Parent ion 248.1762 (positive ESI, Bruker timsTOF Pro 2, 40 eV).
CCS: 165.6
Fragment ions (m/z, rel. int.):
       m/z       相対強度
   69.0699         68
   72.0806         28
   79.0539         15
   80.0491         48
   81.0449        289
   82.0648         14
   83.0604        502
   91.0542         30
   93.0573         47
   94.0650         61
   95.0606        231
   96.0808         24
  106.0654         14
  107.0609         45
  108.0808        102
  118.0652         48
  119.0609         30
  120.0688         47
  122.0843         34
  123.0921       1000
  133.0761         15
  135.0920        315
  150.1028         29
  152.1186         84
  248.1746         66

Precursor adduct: [M+H]+
Formula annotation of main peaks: 135.0920 C8H11N2+; 123.0921 C7H11N2+; 83.0604 C4H7N2+
Propose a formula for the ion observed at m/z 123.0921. C7H11N2+
The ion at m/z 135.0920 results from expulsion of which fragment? C6H11NO
Top-ranked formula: C14H21N3O
Annotated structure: CC(C(=O)N1Cc2cn[nH]c2C(C)(C)C1)C1CC1
